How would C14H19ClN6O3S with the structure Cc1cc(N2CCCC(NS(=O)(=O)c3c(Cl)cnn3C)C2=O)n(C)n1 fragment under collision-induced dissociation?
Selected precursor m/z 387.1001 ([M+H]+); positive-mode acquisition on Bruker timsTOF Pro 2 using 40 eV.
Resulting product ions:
112.0875 (13, C5H10N3+), 113.0718 (42, C5H9N2O+), 123.0918 (10, C7H11N2+), 124.0877 (100, C6H10N3+), 125.0953 (8), 136.0879 (9), 137.0952 (24), 138.0671 (11), 153.1267 (10), 162.1033 (8, C9H12N3+), 164.1190 (53, C9H14N3+), 178.9688 (14, C4H4ClN2O2S+), 179.1300 (26, C9H15N4+), 207.1250 (24), 271.0870 (22), 387.1011 (13, C14H20ClN6O3S+)
